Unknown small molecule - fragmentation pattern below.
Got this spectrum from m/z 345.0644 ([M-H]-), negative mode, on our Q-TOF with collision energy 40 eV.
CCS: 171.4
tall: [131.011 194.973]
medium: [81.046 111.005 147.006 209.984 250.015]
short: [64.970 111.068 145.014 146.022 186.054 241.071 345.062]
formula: C13H13F3N4O2S
groups: sulfonamide; benzene ring; aryl fluoride
smiles: n1nc(CNS(=O)(=O)c2cc(F)c(F)c(F)c2)n(C2CC2)c1C
